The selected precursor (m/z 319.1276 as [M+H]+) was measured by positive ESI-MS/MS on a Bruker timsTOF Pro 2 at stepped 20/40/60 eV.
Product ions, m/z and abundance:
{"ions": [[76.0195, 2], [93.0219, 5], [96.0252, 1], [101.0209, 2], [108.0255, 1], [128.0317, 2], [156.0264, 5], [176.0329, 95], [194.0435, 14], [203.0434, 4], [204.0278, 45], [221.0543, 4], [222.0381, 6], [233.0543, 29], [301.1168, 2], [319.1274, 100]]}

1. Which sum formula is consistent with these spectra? C14H17F3N2O3
2. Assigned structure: CCC1(CNC(=O)c2ccc(OCC(F)(F)F)cn2)COC1
3. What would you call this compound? N-[(3-ethyloxetan-3-yl)methyl]-5-(2,2,2-trifluoroethoxy)pyridine-2-carboxamide
